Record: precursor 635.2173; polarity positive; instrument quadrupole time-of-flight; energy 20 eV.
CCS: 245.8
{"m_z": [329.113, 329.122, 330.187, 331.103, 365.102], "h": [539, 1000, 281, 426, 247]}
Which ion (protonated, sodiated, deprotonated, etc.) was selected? [2M+Na]+. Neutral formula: C16H19ClN2O2.
